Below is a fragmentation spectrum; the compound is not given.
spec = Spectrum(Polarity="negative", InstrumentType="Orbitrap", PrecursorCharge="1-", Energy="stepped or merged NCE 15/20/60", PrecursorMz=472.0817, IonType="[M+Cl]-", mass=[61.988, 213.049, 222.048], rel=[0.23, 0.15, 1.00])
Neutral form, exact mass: 437.1122. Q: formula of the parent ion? C22H17ClF2N5OS-. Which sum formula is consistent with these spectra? C22H17F2N5OS. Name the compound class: Benzene and substituted derivatives / Phenylpropanes. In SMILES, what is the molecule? CC(c1nc(-c2ccc(C#N)cc2)cs1)C(O)(Cn1cncn1)c1cc(F)ccc1F. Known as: Isavuconazole.
